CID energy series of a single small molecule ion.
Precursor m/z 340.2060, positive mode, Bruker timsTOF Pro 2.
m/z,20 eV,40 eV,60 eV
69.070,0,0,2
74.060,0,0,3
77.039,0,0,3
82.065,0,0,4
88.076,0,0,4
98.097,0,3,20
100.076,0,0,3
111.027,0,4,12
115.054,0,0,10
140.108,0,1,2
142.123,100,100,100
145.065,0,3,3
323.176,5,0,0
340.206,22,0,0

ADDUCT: [M+H]+
FRAGMENTS: 142.123 C8H16NO+; 111.027 C6H7S+; 98.097 C6H12N+
FORMULA: C17H29N3O2S
SMILES: CC(NC(=O)CN(C)CC1CCN(CCO)CC1)c1cccs1
